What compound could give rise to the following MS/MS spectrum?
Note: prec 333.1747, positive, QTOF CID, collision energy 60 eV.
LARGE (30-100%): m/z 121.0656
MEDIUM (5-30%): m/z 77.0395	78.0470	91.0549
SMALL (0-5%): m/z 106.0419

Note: [M+H]+ assumed; M = 333.1747 - 1.0073 = 332.1674 Da.
Elemental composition C17H24N4OS (+1.0 ppm, RDBE 8), picked from 37 formulas within 10 ppm.
So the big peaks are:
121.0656 C8H9O+, loss of C9H16N4S; methoxybenzyl
91.0549 C7H7+, loss of C10H18N4OS; benzyl/tropylium
78.0470 C6H6+, loss of C11H19N4OS
77.0395 C6H5+, loss of C11H20N4OS; phenyl
Taken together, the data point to N-({1-[(4-methoxyphenyl)methyl]piperidin-4-yl}methyl)-5-methyl-1,3,4-thiadiazol-2-amine (C17H24N4OS; COc1ccc(CN2CCC(CNc3nnc(C)s3)CC2)cc1).
